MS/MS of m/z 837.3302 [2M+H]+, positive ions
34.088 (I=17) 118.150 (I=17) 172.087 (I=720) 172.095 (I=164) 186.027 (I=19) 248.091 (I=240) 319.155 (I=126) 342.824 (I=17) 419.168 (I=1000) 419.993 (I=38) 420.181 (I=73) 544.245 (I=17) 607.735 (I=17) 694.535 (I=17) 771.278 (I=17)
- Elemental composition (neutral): C21H21F3N4O2
- Annotated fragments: 172.087 C10H10N3+
- Unsaturation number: 12
- Putative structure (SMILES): CC(c1ccc(-n2cncn2)cc1)N(C)C(=O)c1ccc(COCC(F)(F)F)cc1
- MS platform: Bruker timsTOF Pro 2
- Collision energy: 40 eV
- CCS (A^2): 281.0
